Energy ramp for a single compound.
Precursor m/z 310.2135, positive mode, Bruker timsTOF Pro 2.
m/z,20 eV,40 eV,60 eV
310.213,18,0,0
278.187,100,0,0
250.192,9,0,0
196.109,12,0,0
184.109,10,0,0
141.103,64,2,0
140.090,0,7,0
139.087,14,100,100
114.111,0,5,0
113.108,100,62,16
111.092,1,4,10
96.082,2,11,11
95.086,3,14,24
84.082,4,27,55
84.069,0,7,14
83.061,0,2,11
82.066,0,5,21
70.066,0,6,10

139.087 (C7H11N2O+) becomes the base peak at high energy, while 278.187 (C15H24N3O2+) holds that role at low energy.
Question: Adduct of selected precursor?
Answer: [M+H]+
Question: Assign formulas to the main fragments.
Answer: 278.187 C15H24N3O2+; 196.109 C9H14N3O2+; 184.109 C8H14N3O2+; 141.103 C7H13N2O+; 139.087 C7H11N2O+; 113.108 C6H13N2+; 96.082 C6H10N+; 95.086 C7H11+
Question: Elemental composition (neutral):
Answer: C16H27N3O3
Question: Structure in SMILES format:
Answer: COC1CCC(CNC(=O)N2CCN(C3CC3)C(=O)C2)CC1
